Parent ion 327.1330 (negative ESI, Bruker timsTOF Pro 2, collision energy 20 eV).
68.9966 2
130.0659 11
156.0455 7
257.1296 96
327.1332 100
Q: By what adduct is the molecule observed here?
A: [M-H]-
Q: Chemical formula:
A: C16H19F3N2O2
Q: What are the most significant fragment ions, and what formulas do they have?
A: 257.1296 C15H17N2O2-, 156.0455 C10H6NO-, 130.0659 C9H8N-
Q: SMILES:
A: O=C(NC1(C(F)(F)F)CCc2ccccc21)N1CCCC1CO
